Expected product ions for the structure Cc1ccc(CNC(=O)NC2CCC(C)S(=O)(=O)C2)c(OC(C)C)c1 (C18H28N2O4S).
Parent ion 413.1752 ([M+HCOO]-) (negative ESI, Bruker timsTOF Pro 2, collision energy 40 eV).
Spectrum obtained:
Minor [≤ 5 %]: 327.131 | Moderate [5–30 %]: 179.082 [C9H11N2O2-]	233.127 | Major [> 30 %]: 78.985 [CH3O2S-]	136.076 [C8H10NO-]	145.033 [C6H9O2S-]	162.057 [C9H8NO2-]	247.155	367.170 [C18H27N2O4S-]
